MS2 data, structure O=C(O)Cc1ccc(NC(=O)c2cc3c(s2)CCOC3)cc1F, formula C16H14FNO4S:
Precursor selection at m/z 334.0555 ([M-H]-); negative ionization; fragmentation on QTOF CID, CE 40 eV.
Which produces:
mass = [102.0347,109.0116,122.0415,139.0226,150.0365,217.0637,240.0484,260.0562]
relInt = [0.46,1.00,0.10,0.78,0.58,0.03,0.03,0.02]
CCS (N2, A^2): 181.4
